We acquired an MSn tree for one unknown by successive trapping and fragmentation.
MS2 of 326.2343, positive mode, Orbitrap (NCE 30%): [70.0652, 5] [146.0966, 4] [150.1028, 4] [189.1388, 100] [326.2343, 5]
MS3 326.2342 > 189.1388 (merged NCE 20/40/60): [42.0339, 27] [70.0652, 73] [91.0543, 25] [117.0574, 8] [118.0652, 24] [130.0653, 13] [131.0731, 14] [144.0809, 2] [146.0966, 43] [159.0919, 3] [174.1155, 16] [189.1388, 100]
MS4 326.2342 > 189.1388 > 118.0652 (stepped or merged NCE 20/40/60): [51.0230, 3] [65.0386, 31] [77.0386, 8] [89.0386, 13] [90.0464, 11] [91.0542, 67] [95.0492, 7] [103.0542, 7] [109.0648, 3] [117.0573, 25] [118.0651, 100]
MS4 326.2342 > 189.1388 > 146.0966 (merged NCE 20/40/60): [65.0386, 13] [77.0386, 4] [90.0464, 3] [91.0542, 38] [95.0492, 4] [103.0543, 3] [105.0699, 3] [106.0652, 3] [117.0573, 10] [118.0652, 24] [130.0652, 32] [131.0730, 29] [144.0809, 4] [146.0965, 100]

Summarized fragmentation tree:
C19H28N5+ -(C7H11N3)-> C12H17N2+ -(C4H9N)-> C8H8N+
C19H28N5+ -(C7H11N3)-> C12H17N2+ -(C2H5N)-> C10H12N+
Question: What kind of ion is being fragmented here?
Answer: [M+H]+
Question: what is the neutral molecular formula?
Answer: C19H27N5
Question: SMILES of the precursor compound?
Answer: Cc1ccccc1N1CCN(CCc2nnc3n2CCCC3)CC1
Question: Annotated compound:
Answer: Dapiprazole
